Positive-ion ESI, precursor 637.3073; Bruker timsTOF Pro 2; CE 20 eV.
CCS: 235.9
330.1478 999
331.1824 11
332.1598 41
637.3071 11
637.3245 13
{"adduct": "[2M+Na]+", "formula": "C17H22FNO3", "fragments": "330.1478 C17H22FNNaO3+"}
